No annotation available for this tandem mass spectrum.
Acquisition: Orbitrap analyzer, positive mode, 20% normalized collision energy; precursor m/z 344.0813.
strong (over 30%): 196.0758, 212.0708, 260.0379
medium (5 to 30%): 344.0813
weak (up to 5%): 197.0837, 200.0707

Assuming [M+H]+, subtracting the adduct gives 344.0813 - 1.0073 = 343.0740 Da for the neutral.
Of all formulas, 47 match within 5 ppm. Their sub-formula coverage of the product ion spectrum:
C9H12F3N5O6 +0.2 ppm, 100%
C15H13N5O3S +0.3 ppm, 100%
C7H14F5N5O3S +0.8 ppm, 100%
C10H8F3N9O2 -3.7 ppm, 100%
Fragments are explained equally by C15H13N5O3S and C9H12F3N5O6; identified formula C15H13N5O3S (+0.3 ppm, RDBE 12).
Breaking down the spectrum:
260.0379 C13H10NO3S+, loss of C2H4N4
197.0837 C13H11NO+, loss of C2H3N4O2S
196.0758 C13H10NO+, loss of C2H4N4O2S
Note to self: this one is CCN1C(=O)c2cccc3c(S(=O)(=O)Nc4ncn[nH]4)ccc1c23, C15H13N5O3S.
